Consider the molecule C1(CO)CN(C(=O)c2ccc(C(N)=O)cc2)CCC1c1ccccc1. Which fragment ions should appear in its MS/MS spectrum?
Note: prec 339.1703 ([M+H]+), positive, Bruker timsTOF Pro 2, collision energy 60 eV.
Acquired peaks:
+++ [>30%]: 103.0183 [C7H3O+] 148.0402 [C8H6NO2+]
++ [5-30%]: 75.0231 [C6H3+] 92.0495 [C6H6N+] 120.0449 [C7H6NO+]
+ [<5%]: 65.0391 [C5H5+] 74.0153 [C6H2+]
CCS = 185.7
